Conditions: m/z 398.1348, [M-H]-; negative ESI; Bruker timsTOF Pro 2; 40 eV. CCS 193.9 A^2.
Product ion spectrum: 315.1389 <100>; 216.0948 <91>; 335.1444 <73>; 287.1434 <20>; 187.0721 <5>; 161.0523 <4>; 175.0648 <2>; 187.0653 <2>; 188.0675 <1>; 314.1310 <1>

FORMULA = C21H22FN3O2S
SMILES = CS(=O)Cc1cccc(C(=O)N2CCC(c3nc4c(F)cccc4[nH]3)CC2)c1
